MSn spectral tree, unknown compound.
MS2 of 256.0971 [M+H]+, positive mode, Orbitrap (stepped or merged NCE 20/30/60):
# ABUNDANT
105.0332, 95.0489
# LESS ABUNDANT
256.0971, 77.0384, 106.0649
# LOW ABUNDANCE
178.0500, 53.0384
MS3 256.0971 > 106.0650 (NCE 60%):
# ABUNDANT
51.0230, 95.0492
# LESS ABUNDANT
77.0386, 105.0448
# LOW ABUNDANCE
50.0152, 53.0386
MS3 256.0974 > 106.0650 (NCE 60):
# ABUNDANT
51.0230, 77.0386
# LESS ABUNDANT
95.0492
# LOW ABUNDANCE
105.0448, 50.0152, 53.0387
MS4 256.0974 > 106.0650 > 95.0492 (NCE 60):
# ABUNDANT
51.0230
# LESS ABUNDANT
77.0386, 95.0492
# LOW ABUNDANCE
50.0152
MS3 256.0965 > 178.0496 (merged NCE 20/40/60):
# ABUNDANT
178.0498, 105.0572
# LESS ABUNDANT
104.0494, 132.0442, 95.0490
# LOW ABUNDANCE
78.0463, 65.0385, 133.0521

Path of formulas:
C15H14NO3+ -(C8H6O3)-> C7H8N+
C15H14NO3+ -(C8H6O3)-> C7H8N+
C15H14NO3+ -(C6H6)-> C9H8NO3+
formula: C15H13NO3
class: Organic oxygen compounds > Organooxygen compounds > Carbonyl compounds
smiles: c1cccc(C(=O)c2ccc3n2CCC3C(=O)O)c1
name: Ketorolac
